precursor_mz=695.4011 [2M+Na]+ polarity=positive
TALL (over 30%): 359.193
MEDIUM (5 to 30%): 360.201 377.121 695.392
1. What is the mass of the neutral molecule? 336.2049
2. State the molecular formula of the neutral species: C18H28N2O4
3. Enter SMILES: O=C(O)C1CCCCN1C(=O)C1CC(=O)N(C2CCCCCC2)C1
4. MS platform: Bruker timsTOF Pro 2
5. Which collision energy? 20 eV
6. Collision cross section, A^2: 253.9
